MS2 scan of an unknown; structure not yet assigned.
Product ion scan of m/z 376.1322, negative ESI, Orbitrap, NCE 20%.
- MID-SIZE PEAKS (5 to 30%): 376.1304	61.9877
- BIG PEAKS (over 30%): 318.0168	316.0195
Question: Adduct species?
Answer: [M+Cl]-
Question: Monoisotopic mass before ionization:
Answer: 341.1627
Question: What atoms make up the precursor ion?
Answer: C20H23ClNO4-
Question: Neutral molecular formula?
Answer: C20H23NO4
Question: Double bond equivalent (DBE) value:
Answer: 10
Question: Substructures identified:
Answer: amide; alcohol; methoxy; benzene ring
Question: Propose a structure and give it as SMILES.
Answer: COc1cc(OC)cc(C(=O)NCC2(O)CCc3ccccc3C2)c1
